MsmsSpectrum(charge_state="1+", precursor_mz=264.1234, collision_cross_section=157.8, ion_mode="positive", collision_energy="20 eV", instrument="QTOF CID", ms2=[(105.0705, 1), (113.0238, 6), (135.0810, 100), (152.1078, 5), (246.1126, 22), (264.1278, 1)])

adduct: [M+H]+
formula: C14H17NO4
groups: carboxylic acid, amide, methoxy, benzene ring
name: 2-{[2-(4-methoxyphenyl)ethyl]carbamoyl}cyclopropane-1-carboxylic acid
smiles: COc1ccc(CCNC(=O)C2CC2C(=O)O)cc1
